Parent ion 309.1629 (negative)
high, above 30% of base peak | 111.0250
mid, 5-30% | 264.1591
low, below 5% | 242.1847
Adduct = [M-H]-
Formula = C16H23FN2O3
Fragments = 111.0250 C6H4FO-
Groups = alcohol, urea, benzene ring, piperidine, aryl fluoride
Name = N-[2-(2-fluorophenoxy)butyl]-3-hydroxypiperidine-1-carboxamide
Smiles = CCC(CNC(=O)N1CCCC(O)C1)Oc1ccccc1F
Instrument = Bruker timsTOF Pro 2
Collision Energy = 20 eV
Ccs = 175.3
